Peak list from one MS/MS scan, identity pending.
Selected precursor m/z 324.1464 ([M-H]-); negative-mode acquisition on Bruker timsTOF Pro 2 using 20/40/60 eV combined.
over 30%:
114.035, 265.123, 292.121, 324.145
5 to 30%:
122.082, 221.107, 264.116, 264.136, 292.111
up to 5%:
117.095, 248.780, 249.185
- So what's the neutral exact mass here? 325.1539
- Annotated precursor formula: C17H18N5O2-
- Identify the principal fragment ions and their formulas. 292.121 C16H14N5O-, 114.035 C8H4N-
- Peak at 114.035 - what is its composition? C8H4N-
- Losses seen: CH4O (methanol) to 292.121
- Candidate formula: C17H19N5O2
- What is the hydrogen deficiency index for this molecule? 11
- Anyone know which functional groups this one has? amide; methoxy; benzene ring; indole; pyrrolidine
- What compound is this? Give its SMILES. COC1CN(C(=O)c2cccc3cc[nH]c23)CC1c1cn(C)nn1
- Known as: 7-[(3S,4S)-3-methoxy-4-(1-methyl-1H-1,2,3-triazol-4-yl)pyrrolidine-1-carbonyl]-1H-indole
